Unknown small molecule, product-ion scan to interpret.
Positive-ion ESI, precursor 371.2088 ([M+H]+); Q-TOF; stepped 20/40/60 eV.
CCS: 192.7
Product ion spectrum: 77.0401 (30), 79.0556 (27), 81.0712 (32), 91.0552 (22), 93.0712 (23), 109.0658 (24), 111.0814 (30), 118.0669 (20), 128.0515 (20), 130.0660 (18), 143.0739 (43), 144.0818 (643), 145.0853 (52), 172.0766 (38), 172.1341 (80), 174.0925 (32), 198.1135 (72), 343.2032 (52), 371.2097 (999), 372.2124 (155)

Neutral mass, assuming [M+H]+: 371.2088 - 1.0073 = 370.2015 Da.
The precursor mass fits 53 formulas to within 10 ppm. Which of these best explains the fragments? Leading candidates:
C13H26N10OS +0.9 ppm, 89%
C20H26N4O3 +2.8 ppm, 89%
C14H27N8O2P +5.6 ppm, 89%
Tie-break: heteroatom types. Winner C20H26N4O3 (+2.8 ppm, RDBE 10); runner-up C13H26N10OS needs more element kinds.
Fragment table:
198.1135 C10H16NO3+, loss of C10H11N3
172.1341 C9H18NO2+, loss of C11H9N3O
144.0818 C10H10N+, loss of C10H17N3O3
143.0739 C10H9N+, loss of C10H18N3O3
81.0712 C6H9+, loss of C14H18N4O3
Proposed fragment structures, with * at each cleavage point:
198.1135 *C(=O)N1CCOCC2(CCOCC2)C1
172.1341 *N1CCOCC2(CCOCC2)C1
Record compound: 1-{3,8-dioxa-11-azaspiro[5.6]dodecan-11-yl}-2-(5-methyl-1-phenyl-1H-1,2,3-triazol-4-yl)ethan-1-one [C20H26N4O3] Cc1c(CC(=O)N2CCOCC3(CCOCC3)C2)nnn1-c1ccccc1
